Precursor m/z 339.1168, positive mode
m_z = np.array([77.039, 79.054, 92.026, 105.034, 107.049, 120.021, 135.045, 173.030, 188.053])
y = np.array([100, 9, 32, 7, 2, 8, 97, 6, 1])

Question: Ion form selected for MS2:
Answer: [M+H]+
Question: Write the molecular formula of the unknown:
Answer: C19H18N2O2S
Question: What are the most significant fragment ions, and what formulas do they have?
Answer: 135.045 C8H7O2+; 92.026 C6H4O+; 77.039 C6H5+
Question: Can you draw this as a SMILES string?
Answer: COc1ccccc1C(=O)N1CCCC1c1nc2ccccc2s1
Question: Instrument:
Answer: Bruker timsTOF Pro 2
Question: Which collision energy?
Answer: 60 eV
Question: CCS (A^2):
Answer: 175.4
